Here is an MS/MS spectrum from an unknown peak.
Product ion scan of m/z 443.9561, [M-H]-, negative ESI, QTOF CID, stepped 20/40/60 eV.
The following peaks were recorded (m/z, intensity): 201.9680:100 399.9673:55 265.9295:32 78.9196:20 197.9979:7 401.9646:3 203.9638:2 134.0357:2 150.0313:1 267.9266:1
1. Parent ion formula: C16H12BrFNO6S-
2. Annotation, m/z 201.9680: C7H6BrFN-
3. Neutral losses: CO2 (carbon dioxide) to 399.9673
4. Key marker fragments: 78.9196 = bromide
5. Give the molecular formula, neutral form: C16H13BrFNO6S
6. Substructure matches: carboxylic acid; aniline nitrogen; sulfonamide; benzene ring; aryl fluoride; aryl bromide
7. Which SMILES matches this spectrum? CN(c1ccc(Br)cc1F)S(=O)(=O)c1cc2c(c(C(=O)O)c1)OCCO2
